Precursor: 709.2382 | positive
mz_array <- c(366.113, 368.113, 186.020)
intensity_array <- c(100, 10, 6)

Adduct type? [2M+Na]+. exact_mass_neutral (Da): 343.1242. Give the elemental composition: C19H21NO3S. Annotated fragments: 366.113 C19H21NNaO3S+, 186.020 C5H9NNaO3S+. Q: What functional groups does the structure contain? amide, sulfone, benzene ring. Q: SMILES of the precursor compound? CC(NC(=O)C1CCS(=O)(=O)C1)(c1ccccc1)c1ccccc1. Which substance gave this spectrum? N-(1,1-diphenylethyl)-1,1-dioxo-1lambda6-thiolane-3-carboxamide. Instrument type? Bruker timsTOF Pro 2. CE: stepped 20/40/60 eV. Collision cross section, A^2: 259.9.
